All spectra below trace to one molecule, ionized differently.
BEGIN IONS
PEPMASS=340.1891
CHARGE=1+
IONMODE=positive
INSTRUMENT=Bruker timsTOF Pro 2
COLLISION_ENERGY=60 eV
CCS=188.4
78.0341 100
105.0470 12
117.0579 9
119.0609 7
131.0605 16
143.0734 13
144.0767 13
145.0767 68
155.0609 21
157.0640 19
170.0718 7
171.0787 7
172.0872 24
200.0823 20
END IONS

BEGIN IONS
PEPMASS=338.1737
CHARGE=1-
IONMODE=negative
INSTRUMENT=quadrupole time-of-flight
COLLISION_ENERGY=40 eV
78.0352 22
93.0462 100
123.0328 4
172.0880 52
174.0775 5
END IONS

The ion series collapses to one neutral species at 339.1818 from 340.1891 as [M+H]+, 339.1810 from 338.1737 as [M-H]-.
Formula	C17H21N7O
Fragments	from the [M+H]+ precursor, 200.0823 C11H10N3O+, 172.0872 C10H10N3+, 155.0609 C10H7N2+, 105.0470 C6H5N2+, 78.0341 C5H4N+
Smiles	CCc1c(C(=O)NCc2nncn2C(C)C)cnn1-c1ccccn1
